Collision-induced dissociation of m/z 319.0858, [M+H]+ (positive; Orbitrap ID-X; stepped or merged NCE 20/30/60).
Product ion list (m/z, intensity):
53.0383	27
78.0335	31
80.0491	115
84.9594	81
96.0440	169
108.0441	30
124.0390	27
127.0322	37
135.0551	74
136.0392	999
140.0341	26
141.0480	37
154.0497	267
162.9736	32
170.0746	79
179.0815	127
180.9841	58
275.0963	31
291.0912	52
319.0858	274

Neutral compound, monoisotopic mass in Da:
318.0787
Proposed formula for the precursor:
C14H15N4O3S+
Molecular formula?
C14H14N4O3S
Key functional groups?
amide, lactam, methoxy, pyridine, piperazine, thiazole
Deduced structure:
COc1ncccc1C(=O)N1CCN(c2nccs2)C(=O)C1
